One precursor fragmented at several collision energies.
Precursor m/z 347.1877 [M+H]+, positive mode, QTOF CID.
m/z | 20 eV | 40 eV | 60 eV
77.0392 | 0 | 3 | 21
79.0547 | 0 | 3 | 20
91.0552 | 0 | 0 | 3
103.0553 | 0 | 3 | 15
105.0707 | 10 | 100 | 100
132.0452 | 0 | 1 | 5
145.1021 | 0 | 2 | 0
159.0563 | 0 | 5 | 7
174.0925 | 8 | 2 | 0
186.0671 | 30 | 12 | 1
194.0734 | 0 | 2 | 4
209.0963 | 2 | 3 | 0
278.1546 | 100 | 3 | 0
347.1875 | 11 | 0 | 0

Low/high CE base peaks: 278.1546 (C19H20NO+) / 105.0707 (C8H9+).
Question: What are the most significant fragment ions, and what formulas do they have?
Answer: 278.1546 C19H20NO+; 186.0671 C10H8N3O+; 105.0707 C8H9+; 103.0553 C8H7+; 79.0547 C6H7+; 77.0392 C6H5+
Question: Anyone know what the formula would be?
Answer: C21H22N4O
Question: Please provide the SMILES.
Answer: Cc1cccc(CN(C(=O)c2ccccc2Cn2cncn2)C2CC2)c1
